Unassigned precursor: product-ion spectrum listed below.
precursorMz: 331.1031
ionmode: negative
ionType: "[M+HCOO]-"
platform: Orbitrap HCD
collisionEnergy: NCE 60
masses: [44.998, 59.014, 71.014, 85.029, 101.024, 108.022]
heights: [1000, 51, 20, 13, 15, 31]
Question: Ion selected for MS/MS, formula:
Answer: C14H19O9-
Question: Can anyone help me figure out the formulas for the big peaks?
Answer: 108.022 C6H4O2-; 59.014 C2H3O2-; 44.998 CHO2-
Question: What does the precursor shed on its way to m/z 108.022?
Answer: C8H15O7
Question: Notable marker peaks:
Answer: 59.014 = acetate or sugar cross-ring ion
Question: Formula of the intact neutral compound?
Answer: C13H18O7
Question: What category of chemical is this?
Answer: Organic oxygen compounds / Organooxygen compounds
Question: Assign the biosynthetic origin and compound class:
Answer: Shikimates and Phenylpropanoids / Phenylpropanoids (C6-C3) / Cinnamic acids and derivatives
Question: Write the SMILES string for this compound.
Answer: COc1ccc(OC2OC(CO)C(O)C(O)C2O)cc1
Question: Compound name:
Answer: Methylarbutin
Question: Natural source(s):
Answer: Arctostaphylos uva-ursi
